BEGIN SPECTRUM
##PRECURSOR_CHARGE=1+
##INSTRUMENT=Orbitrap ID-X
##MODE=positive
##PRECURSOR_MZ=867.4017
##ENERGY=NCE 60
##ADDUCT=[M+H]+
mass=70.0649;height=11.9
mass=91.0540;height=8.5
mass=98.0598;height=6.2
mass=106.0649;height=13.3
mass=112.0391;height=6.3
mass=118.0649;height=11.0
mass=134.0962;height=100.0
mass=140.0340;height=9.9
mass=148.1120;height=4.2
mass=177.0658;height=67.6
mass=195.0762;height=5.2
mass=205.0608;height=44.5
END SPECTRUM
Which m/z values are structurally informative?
91.0540 = benzyl/tropylium; 70.0649 = pyrrolinium (proline/pyrrolidine immonium)
Predicted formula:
C45H54N8O10
Compound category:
Peptidomimetics / Depsipeptides
Q: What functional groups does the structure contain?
lactone; amide; lactam; ketone; phenol; aniline nitrogen; benzene ring
Which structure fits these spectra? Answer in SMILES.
CCC1NC(=O)C(NC(=O)c2ncccc2O)C(C)OC(=O)C(c2ccccc2)NC(=O)C2CC(=O)CCN2C(=O)C(Cc2ccc(N(C)C)cc2)N(C)C(=O)C2CCCN2C1=O
Assigned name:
Pristinamycin IA
